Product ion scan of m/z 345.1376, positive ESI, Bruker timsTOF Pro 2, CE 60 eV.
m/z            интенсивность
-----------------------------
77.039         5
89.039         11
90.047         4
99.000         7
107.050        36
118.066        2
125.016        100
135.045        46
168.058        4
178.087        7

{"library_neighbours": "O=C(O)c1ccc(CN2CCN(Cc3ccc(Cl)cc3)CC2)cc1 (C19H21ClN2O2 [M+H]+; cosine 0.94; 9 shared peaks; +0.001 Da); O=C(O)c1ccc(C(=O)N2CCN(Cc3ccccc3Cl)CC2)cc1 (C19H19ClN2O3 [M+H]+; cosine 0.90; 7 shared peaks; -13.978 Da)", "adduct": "[M+H]+", "formula": "C19H21ClN2O2", "fragments": "135.045 C8H7O2+; 125.016 C7H6Cl+; 107.050 C7H7O+", "smiles": "O=C(O)c1ccc(CN2CCN(Cc3ccccc3Cl)CC2)cc1"}
